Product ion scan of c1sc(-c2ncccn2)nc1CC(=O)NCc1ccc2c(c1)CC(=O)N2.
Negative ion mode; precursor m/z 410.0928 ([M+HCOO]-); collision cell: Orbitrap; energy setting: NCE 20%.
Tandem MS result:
41.9981:4[CNO-] 44.9977:15 144.0448:20 219.0339:10[C9H7N4OS-] 364.0869:100[C18H14N5O2S-]
